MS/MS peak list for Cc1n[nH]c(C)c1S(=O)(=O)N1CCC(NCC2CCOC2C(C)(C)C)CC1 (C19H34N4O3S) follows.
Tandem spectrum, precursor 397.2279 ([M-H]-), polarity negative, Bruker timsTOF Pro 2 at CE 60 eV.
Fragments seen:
s >30%: m/z 94.0537 [C5H6N2-] 158.0159 [C5H6N2O2S-]
m 5-30%: m/z 110.0485
